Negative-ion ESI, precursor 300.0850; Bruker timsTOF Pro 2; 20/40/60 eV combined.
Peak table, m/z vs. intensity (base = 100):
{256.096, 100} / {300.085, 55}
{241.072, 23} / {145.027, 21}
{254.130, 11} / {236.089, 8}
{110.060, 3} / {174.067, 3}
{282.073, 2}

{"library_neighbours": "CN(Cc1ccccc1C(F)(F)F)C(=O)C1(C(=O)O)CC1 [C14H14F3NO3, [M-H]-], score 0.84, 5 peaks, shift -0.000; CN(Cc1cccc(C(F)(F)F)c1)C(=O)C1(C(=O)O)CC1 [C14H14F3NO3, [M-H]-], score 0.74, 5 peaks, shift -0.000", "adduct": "[M-H]-", "formula": "C14H14F3NO3", "fragments": "256.096 C13H13F3NO-, 241.072 C12H10F3NO-, 236.089 C13H12F2NO-, 145.027 C7H4F3-", "groups": "carboxylic acid, amide, benzene ring, trifluoromethyl", "smiles": "CC(NC(=O)C1CC1C(=O)O)c1ccc(C(F)(F)F)cc1", "name": "2-({1-[4-(trifluoromethyl)phenyl]ethyl}carbamoyl)cyclopropane-1-carboxylic acid"}
